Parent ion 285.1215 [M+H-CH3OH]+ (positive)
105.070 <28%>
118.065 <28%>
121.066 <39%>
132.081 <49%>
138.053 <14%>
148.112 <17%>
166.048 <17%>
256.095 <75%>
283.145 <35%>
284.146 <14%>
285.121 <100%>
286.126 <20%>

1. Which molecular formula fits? C15H19F3N2O2
2. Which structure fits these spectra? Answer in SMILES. O=C(NCc1ccccc1COC)C1CNCC1C(F)(F)F
3. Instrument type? Bruker timsTOF Pro 2
4. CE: 20 eV
5. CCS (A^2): 157.8
